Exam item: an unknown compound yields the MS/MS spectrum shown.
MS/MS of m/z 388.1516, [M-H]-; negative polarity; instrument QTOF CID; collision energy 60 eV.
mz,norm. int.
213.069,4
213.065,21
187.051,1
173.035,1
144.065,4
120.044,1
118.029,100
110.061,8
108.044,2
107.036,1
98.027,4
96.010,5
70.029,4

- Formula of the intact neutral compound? C19H23N3O6
- Output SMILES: CCOc1ccc(-c2noc(CCC(=O)N3CCOC(CC(=O)O)C3)n2)cc1
